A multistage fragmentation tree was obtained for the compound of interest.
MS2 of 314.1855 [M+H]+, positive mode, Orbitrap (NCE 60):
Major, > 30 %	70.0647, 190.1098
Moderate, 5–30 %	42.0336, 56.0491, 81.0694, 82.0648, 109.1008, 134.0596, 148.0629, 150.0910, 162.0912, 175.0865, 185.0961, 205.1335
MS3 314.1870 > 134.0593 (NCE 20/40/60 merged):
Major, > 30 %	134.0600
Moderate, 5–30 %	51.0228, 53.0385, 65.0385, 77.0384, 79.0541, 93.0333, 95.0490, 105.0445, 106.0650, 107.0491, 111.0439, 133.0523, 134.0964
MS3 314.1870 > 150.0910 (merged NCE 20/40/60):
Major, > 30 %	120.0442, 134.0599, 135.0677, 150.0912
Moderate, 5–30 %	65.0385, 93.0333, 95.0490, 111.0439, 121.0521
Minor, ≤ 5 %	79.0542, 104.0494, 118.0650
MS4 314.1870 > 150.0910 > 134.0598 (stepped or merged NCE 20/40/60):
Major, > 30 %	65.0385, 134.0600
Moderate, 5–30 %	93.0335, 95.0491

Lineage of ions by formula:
C18H24N3O2+ -(C10H16N2O)-> C8H8NO+
C18H24N3O2+ -(C9H12N2O)-> C9H12NO+ -(CH4)-> C8H8NO+
{"formula": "C18H23N3O2", "smiles": "COc1ccccc1N1CCN(Cc2cc(C3CC3)on2)CC1"}
